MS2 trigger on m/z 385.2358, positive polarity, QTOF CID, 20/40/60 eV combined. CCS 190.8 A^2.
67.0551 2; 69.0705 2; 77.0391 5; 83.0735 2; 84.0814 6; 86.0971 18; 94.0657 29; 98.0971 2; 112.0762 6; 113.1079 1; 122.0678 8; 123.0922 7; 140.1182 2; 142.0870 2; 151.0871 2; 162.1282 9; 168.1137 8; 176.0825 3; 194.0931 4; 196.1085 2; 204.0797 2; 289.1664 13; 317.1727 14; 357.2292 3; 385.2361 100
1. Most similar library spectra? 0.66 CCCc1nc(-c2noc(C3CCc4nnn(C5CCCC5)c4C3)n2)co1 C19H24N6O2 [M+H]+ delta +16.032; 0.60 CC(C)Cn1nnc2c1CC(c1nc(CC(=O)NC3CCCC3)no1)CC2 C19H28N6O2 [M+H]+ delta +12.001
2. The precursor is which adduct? [M+H]+
3. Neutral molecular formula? C20H28N6O2
4. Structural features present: amide, piperidine
5. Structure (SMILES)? O=C(Cc1noc(C2CCc3nnn(C4CCCC4)c3C2)n1)N1CCCCC1
